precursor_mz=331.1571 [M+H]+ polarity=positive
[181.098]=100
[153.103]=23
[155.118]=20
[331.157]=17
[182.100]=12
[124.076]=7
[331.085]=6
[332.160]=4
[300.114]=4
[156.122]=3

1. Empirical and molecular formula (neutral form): C17H19FN4O2
2. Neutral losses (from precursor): CH5N (methylamine) to 300.114
3. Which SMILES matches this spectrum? CN1CC2C(CCCN2C(=O)NCc2ccc(C#N)c(F)c2)C1=O
4. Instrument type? Bruker timsTOF Pro 2
5. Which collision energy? 20 eV
6. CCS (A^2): 183.9
